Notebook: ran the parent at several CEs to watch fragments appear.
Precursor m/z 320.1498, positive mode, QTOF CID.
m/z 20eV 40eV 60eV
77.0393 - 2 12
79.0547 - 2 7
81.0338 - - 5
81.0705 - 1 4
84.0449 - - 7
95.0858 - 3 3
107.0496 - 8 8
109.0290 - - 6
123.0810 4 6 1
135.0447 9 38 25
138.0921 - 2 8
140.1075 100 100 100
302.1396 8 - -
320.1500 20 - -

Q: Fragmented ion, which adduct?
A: [M+H]+
Q: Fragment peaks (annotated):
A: 140.1075 C8H14NO+, 135.0447 C8H7O2+, 77.0393 C6H5+
Q: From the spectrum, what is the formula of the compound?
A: C17H21NO5
Q: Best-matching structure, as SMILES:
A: O=C(O)CCC1CCCCN1C(=O)C1COc2ccccc2O1
